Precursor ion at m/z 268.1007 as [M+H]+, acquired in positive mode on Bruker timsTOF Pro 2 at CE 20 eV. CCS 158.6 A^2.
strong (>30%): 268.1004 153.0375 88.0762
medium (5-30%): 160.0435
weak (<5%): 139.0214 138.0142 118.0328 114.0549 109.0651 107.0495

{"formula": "C13H17NO3S", "groups": "amide, methoxy, thioether, benzene ring, morpholine", "smiles": "COc1ccc(SCC(=O)N2CCOCC2)cc1"}
